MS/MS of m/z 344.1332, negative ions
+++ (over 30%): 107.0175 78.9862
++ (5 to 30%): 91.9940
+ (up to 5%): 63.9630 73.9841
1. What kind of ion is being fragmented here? [M-H]-
2. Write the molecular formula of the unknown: C19H23NO3S
3. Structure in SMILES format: c1(CCC(NC(=O)C(C)S(C)(=O)=O)c2ccccc2)ccccc1
4. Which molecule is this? N-(1,3-diphenylpropyl)-2-methanesulfonylpropanamide
5. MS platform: Bruker timsTOF Pro 2
6. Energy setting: 40 eV
7. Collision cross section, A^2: 186.4
